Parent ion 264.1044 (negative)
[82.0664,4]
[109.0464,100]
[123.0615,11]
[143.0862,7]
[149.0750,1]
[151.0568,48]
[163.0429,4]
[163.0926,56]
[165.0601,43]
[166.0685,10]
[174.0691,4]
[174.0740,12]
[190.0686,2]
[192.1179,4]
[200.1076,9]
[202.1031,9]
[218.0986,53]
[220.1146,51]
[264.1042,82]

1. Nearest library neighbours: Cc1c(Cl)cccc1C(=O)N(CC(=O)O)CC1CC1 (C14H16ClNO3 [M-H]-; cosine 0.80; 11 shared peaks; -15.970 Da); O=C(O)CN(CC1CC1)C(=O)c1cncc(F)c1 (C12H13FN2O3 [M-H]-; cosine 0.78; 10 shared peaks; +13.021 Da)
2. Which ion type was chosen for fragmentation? [M-H]-
3. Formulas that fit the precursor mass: C14H16FNO3 (+1.0 ppm), C10H15N7S (+2.7 ppm), C12H13F2N5 (-8.4 ppm); 16 CHNOPSFCl formulas within 10 ppm
4. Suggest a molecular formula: C14H16FNO3
5. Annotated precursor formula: C14H15FNO3-
6. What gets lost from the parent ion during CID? CO2 (carbon dioxide) to 220.1146; CH2O2 (formic acid (or H2O + CO)) to 218.0986
7. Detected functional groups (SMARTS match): carboxylic acid, amide, benzene ring, aryl fluoride
8. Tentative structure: C(=O)(c1ccc(C)c(F)c1)N(CC(=O)O)CC1CC1
9. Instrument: Bruker timsTOF Pro 2
10. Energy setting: 20 eV
11. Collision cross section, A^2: 165.6
